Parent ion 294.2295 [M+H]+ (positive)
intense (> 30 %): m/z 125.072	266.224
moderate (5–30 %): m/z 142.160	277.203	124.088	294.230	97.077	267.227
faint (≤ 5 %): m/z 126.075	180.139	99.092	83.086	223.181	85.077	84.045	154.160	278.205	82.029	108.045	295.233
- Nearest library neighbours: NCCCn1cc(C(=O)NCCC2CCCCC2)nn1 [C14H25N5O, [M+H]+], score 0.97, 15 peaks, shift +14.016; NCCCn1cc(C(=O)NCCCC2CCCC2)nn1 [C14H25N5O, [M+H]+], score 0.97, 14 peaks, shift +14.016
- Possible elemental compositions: C15H27N5O (+2.3 ppm), C13H32N3O2P (-3.4 ppm), C12H31N5OS (-9.2 ppm); 6 CHNOPSFCl formulas within 10 ppm
- What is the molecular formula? C15H27N5O
- Formula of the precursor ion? C15H28N5O+
- SMILES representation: NCCCn1cc(C(=O)NCCCC2CCCCC2)nn1
- MS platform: Bruker timsTOF Pro 2
- Energy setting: 20/40/60 eV combined
- Collision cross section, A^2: 194.7
